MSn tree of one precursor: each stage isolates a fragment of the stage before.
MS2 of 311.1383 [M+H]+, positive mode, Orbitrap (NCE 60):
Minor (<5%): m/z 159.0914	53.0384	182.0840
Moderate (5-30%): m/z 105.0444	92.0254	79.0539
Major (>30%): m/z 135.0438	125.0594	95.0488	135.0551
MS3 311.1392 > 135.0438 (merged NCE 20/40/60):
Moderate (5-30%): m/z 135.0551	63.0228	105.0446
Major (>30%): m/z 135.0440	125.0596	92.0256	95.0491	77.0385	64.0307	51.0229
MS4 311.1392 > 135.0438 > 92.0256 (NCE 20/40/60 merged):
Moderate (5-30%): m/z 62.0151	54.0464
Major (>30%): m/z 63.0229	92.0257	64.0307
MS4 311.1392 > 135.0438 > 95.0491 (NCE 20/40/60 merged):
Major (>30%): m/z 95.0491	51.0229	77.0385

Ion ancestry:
C18H19N2O3+ -(C10H12N2O)-> C8H7O2+ -(C2H3O)-> C6H4O+
C18H19N2O3+ -(C10H12N2O)-> C8H7O2+ -(C2O)-> C6H7O+
{"formula": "C18H18N2O3", "smiles": "COc1cccc(C(=O)N2CC(C)C(=O)Nc3ccccc32)c1"}
